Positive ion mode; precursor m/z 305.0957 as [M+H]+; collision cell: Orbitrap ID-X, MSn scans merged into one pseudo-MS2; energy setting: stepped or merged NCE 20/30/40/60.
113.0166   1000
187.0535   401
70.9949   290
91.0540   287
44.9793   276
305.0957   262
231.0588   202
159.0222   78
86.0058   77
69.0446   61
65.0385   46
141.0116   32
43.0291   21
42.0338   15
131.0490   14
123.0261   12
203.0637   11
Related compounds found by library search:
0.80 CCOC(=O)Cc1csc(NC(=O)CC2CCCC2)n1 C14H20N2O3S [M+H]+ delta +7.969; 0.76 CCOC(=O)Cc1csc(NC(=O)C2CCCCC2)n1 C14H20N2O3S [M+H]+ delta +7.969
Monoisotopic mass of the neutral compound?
304.0882
Candidate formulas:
C15H13F5O (-0.8 ppm), C15H16N2O3S (+0.9 ppm), C10H17ClN6OS (+3.7 ppm), C16H9FN6 (+3.8 ppm); 30 CHNOPSFCl formulas within 5 ppm
Chemical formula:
C15H16N2O3S
Major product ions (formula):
231.0588 C12H11N2OS+, 187.0535 C7H11N2O2S+, 159.0222 C5H7N2O2S+, 141.0116 C5H5N2OS+, 113.0166 C4H5N2S+, 91.0540 C7H7+, 86.0058 C3H4NS+
What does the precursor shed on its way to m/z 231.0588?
C3H6O2
Substructure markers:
91.0540 = benzyl/tropylium
Best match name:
ethyl 2-[2-(2-phenylacetamido)-1,3-thiazol-4-yl]acetate
Putative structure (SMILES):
CCOC(=O)Cc1csc(NC(=O)Cc2ccccc2)n1
